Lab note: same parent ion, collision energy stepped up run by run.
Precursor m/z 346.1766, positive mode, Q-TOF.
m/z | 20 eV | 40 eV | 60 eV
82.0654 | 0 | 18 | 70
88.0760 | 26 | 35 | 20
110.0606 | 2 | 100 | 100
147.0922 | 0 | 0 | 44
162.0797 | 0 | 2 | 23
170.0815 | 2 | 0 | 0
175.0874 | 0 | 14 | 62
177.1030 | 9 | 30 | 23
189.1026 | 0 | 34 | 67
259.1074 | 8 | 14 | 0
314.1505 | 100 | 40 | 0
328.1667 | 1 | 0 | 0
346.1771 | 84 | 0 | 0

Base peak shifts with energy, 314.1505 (C17H20N3O3+) first, then 110.0606 (C6H8NO+) at the top of the ramp.
{"adduct": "[M+H]+", "fragments": "314.1505 C17H20N3O3+; 259.1074 C14H15N2O3+; 189.1026 C11H13N2O+; 177.1030 C10H13N2O+; 175.0874 C10H11N2O+; 162.0797 C9H10N2O+; 147.0922 C9H11N2+; 110.0606 C6H8NO+", "formula": "C18H23N3O4", "smiles": "COCCN1CC(C(=O)Nc2ccc3c(c2)CCC(=O)N3C)CC1=O"}
